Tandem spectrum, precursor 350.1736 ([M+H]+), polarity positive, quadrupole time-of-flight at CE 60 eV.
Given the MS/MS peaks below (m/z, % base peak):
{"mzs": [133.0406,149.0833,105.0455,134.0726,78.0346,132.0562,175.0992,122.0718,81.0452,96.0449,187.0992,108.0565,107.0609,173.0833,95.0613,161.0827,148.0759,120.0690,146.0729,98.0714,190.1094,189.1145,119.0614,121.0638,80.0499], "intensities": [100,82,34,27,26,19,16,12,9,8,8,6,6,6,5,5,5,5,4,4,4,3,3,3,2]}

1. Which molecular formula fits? C18H19N7O
2. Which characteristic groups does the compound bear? amide, aniline nitrogen, nitrile, pyrrolidine, imidazole
3. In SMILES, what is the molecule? Cc1cn2nc(NC3CCN(C(=O)c4cc(C#N)cn4C)C3)ccc2n1
